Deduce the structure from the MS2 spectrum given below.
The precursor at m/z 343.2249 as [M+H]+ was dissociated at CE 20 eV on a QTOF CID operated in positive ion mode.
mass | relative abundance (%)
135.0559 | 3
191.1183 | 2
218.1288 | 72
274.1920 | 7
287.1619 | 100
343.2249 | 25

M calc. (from [M+H]+): 343.2249 - 1.0073 = 342.2176 Da
Filtering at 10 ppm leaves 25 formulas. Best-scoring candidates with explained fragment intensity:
C20H29F3O +1.7 ppm, 97%
C18H26N6O +2.4 ppm, 100%
C22H30O3 -5.5 ppm, 97%
The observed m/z 135.0559 matches C7H7N2O+, which is contained in C18H26N6O and absent from C22H30O3.
The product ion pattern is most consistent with C18H26N6O (mass error +2.4 ppm, RDBE 9).
Can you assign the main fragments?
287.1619 C14H19N6O+, loss of butene (C4H8)
274.1920 C16H24N3O+, loss of C2H3N3
218.1288 C12H16N3O+, loss of C6H11N3
135.0559 C7H7N2O+, loss of C11H20N4
Substructure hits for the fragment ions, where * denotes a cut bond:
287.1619 *n1nc(C(=O)N2CCCC(n3cncn3)C2)cc1C1CC1
274.1920 *C1CCCN(C(=O)c2cc(C3CC3)n(C(C)(C)C)n2)C1
135.0559 *C(=O)c1cc(C2CC2)n(*)n1
Record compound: 1-(1-tert-butyl-5-cyclopropyl-1H-pyrazole-3-carbonyl)-3-(1H-1,2,4-triazol-1-yl)piperidine [C18H26N6O] CC(C)(C)n1nc(C(=O)N2CCCC(n3cncn3)C2)cc1C1CC1
No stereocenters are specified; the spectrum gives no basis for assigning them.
